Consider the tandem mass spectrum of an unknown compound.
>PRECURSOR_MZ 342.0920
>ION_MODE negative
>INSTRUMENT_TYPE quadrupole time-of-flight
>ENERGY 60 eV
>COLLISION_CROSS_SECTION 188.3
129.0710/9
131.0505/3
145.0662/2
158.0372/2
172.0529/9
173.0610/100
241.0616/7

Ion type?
[M-H]-
Q: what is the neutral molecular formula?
C17H17N3O3S
List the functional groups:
amide; benzene ring
Tentative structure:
CCCc1nnc(NC(=O)c2cc(=O)c3cc(C)cc(C)c3o2)s1
Compound:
6,8-dimethyl-4-oxo-N-(5-propyl-1,3,4-thiadiazol-2-yl)-4H-chromene-2-carboxamide
